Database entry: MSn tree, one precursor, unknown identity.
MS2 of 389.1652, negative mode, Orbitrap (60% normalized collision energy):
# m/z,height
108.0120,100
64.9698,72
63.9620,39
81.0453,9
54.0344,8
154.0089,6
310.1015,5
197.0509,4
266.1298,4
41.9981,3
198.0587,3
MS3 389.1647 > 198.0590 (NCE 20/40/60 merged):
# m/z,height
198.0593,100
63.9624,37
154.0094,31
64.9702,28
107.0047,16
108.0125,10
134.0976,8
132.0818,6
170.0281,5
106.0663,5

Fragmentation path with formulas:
C19H25N4O3S- -(C10H13N3O)-> C9H12NO2S-
Which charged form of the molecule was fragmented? [M-H]-. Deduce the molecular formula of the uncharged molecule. C19H26N4O3S. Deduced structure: c1cc(C2CCCCN2C(=O)c2cc(S(=O)(=O)NCC)ccc2C)n(C)n1.
